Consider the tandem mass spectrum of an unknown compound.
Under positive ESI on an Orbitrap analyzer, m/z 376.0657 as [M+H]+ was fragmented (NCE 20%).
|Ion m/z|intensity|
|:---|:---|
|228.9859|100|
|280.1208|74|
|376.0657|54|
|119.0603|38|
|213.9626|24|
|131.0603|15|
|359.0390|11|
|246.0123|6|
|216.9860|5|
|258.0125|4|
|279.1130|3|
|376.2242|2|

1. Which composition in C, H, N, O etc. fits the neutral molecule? C17H18BrN3O2
2. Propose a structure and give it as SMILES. COc1cc(Br)cc(CNCc2nc3ccccc3[nH]2)c1OC
